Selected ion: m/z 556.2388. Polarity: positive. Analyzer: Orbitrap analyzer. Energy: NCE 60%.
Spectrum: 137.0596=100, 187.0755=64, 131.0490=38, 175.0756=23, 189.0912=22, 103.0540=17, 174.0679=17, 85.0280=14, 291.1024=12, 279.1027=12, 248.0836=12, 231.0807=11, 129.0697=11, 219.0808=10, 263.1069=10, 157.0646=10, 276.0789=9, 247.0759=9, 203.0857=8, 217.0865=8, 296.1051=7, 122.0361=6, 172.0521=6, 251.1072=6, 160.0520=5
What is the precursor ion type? [M+NH4]+. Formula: C26H34O12. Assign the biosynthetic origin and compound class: Shikimates and Phenylpropanoids; Lignans. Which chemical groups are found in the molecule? phenol, alcohol, methoxy, glycoside, benzene ring. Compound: Olivil 4'-O-beta-D-glucopyranoside. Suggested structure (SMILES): COc1cc(CC2(O)COC(c3ccc(OC4OC(CO)C(O)C(O)C4O)c(OC)c3)C2CO)ccc1O. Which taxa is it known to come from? Eucommia ulmoides, Cerbera manghas.
